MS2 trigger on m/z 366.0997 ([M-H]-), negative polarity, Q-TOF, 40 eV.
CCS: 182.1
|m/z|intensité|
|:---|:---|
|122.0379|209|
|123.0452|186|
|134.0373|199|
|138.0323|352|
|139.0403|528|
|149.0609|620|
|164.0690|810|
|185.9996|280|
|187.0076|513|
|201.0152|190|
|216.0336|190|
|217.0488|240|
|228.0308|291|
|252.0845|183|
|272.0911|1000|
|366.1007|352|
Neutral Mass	367.1065
Precursor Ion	C15H19F3NO4S-
Fragments	228.0308 C7H9F3NO2S-, 187.0076 C7H7O4S-, 164.0690 C7H9F3N-
Formula	C15H20F3NO4S
Rdbe	5
Groups	methoxy, sulfonamide, benzene ring, trifluoromethyl
Smiles	FC(F)(F)C1CCCC(NS(=O)(=O)c2ccc(OC)c(OC)c2)C1
